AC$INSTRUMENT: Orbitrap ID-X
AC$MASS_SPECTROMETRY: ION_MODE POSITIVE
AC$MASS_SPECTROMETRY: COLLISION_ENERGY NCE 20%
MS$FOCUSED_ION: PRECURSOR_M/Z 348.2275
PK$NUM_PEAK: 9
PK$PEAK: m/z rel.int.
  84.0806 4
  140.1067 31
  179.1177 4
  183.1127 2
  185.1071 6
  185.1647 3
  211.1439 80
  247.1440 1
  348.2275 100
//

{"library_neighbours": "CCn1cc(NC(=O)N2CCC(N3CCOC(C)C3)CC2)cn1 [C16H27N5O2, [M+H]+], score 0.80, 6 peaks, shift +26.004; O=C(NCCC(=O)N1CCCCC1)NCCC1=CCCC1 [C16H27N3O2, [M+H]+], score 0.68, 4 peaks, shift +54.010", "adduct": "[M+H]+", "formula": "C19H29N3O3", "fragments": "211.1439 C11H19N2O2+, 185.1647 C10H21N2O+, 185.1071 C12H13N2+, 179.1177 C10H15N2O+, 140.1067 C8H14NO+, 84.0806 C5H10N+", "diagnostic_ions": "84.0806 = tetrahydropyridinium (piperidine type)", "groups": "methoxy, tertiary amine, urea, benzene ring, piperidine, pyrrolidine", "smiles": "CCOc1ccccc1NC(=O)N1CCC(N2CCC(OC)C2)CC1"}
